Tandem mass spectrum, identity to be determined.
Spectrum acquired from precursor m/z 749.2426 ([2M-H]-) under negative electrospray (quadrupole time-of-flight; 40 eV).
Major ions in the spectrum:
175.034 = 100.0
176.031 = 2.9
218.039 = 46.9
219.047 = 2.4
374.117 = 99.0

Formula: C18H21N3O4S
Groups: ester; methoxy; urea; benzene ring; thiazole
Smiles: COC(=O)CC1(NC(=O)Nc2ncc(-c3ccccc3)s2)CCOCC1
Name: methyl 2-(4-{[(5-phenyl-1,3-thiazol-2-yl)carbamoyl]amino}oxan-4-yl)acetate
